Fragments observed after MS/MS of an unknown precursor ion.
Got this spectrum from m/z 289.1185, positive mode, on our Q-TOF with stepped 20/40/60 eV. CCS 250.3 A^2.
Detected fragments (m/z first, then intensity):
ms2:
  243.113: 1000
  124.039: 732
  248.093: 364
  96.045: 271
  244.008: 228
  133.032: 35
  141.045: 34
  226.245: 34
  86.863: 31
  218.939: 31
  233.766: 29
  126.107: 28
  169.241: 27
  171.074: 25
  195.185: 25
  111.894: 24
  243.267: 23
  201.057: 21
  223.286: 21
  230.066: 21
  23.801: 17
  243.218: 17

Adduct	[M+H]+
Neutral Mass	288.1110
Fragments	243.113 C14H15N2O2+; 124.039 C6H6NO2+; 96.045 C5H6NO+
Formula	C15H16N2O4
Smiles	Cc1nc(C)c(C(=O)NC(Cc2ccccc2)C(=O)O)o1
